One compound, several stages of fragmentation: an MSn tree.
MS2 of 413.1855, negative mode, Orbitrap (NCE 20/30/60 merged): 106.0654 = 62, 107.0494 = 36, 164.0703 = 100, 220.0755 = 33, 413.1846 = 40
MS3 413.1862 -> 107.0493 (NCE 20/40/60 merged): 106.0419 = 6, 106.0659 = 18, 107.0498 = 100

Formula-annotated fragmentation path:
C26H25N2O3- -(C19H18N2O2)-> C7H7O-
1. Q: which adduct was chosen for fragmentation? [M-H]-
2. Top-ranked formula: C26H26N2O3
3. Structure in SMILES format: COc1ccc(C(CNC(=O)COc2ccccc2C)c2c[nH]c3ccccc23)cc1
